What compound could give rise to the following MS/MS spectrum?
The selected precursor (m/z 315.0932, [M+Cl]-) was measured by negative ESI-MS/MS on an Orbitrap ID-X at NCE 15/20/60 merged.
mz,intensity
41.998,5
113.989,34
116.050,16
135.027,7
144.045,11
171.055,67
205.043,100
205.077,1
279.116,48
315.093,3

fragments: 279.116 C14H19N2O2S-; 116.050 C8H6N-; 113.989 C3H2N2OS-
formula: C14H20N2O2S
rdbe: 6
groups: carbamate, benzene ring
smiles: CC(C)(C)OC(=O)NC(Cc1ccccc1)C(N)=S
